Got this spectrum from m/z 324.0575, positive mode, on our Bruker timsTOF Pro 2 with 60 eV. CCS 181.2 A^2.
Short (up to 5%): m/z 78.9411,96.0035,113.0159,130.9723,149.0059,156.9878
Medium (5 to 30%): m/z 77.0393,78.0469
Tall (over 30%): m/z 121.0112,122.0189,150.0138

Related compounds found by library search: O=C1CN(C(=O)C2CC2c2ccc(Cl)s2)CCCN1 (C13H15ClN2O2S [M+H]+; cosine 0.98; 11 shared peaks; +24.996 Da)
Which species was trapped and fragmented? [M+H]+
MolecularFormula: C14H14ClN3O2S
Main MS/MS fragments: 156.9878 C7H6ClS+, 130.9723 C5H4ClS+, 122.0189 C7H6S+, 121.0112 C7H5S+, 96.0035 C5H4S+
Structure, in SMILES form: O=C(NCc1nc(C2CC2)no1)C1CC1c1ccc(Cl)s1
Putative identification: (1R,2R)-2-(5-chlorothiophen-2-yl)-N-[(3-cyclopropyl-1,2,4-oxadiazol-5-yl)methyl]cyclopropane-1-carboxamide
